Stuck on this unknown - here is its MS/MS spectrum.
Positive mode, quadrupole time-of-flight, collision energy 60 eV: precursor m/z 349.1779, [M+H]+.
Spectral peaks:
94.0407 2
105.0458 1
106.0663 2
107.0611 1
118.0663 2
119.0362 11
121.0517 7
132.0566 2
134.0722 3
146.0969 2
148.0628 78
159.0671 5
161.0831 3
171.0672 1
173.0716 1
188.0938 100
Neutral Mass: 348.1699
Formula: C19H20N6O
Rdbe: 13
Groups: amide; aniline nitrogen; benzene ring; imidazole; pyrimidine
Smiles: c1cccc2c1N(C(=O)CNc1ncnc3c1ncn3C1CC1)CCC2
